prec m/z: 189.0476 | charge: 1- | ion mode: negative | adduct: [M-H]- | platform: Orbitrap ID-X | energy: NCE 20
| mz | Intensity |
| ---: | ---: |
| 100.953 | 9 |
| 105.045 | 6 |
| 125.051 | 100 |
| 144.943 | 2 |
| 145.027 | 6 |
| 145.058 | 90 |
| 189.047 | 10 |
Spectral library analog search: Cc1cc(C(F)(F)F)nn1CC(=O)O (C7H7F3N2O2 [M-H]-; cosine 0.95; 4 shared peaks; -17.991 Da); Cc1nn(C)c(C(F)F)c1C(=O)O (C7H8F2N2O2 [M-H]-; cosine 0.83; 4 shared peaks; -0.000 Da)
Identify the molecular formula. C7H8F2N2O2
Formula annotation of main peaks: 145.058 C6H7F2N2-; 125.051 C6H6FN2-; 105.045 C6H5N2-
What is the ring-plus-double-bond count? 4
Translate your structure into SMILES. Cc1cc(C(F)F)nn1CC(=O)O
